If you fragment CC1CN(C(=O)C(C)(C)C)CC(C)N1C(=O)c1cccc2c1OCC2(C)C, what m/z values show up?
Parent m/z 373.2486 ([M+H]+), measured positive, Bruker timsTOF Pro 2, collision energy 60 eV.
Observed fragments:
LARGE, > 30 %: 133.029, 175.076 | MEDIUM, 5–30 %: 91.054, 105.034, 147.045 | SMALL, ≤ 5 %: 77.038, 117.070, 119.086, 132.055
Ion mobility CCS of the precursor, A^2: 195.0
